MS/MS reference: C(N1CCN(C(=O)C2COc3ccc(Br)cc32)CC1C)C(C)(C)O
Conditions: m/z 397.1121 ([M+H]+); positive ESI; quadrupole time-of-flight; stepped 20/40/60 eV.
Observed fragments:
84.081   6
112.076   12
118.042   40
155.155   8
196.960   12
308.028   42
379.101   43
397.112   100
Ion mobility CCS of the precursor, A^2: 182.3
